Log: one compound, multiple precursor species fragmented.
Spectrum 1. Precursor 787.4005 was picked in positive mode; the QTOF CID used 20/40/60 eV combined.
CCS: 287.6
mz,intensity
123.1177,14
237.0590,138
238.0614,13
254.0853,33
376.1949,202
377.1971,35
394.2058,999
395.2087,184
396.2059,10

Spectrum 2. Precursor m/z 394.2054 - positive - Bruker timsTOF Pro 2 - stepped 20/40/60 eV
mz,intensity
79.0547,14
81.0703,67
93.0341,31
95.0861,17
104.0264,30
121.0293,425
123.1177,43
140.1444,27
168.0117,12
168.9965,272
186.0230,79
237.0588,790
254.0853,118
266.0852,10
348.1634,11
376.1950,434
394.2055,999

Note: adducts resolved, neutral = 393.1966 from 787.4005 as [2M+H]+; 393.1981 from 394.2054 as [M+H]+.
Formula	C21H31NO4S
Fragments	from the [2M+H]+ precursor, 394.2058 C21H32NO4S+; 376.1949 C21H30NO3S+; 254.0853 C12H16NO3S+; 237.0590 C12H13O3S+
Smiles	C1CCCCC1(CCO)CNC(=O)c1ccc(S(=O)(=O)C2CCCC2)cc1
Name	4-(cyclopentanesulfonyl)-N-{[1-(2-hydroxyethyl)cyclohexyl]methyl}benzamide
